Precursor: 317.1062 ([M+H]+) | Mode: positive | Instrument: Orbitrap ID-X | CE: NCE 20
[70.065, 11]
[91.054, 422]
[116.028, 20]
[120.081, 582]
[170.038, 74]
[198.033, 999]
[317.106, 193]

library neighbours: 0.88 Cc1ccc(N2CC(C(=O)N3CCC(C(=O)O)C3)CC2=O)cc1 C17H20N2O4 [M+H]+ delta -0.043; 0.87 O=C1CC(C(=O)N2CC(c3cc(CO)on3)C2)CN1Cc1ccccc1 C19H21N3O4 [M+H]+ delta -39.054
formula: C15H16N4O2S
smiles: Cc1nnc(NC(=O)C2CC(=O)N(Cc3ccccc3)C2)s1
name: 1-benzyl-N-(5-methyl-1,3,4-thiadiazol-2-yl)-5-oxo-3-pyrrolidinecarboxamide
